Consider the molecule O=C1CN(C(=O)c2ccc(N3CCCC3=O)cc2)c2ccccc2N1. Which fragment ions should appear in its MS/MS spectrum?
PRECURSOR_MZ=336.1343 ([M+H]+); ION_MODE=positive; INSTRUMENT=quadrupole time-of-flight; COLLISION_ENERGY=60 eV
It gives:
104.049 (25, C7H6N+), 105.058 (15, C7H7N+), 117.058 (24, C8H7N+), 120.045 (28, C7H6NO+), 132.045 (36, C8H6NO+), 132.082 (18, C9H10N+), 160.076 (96, C10H10NO+), 188.071 (100, C11H10NO2+)
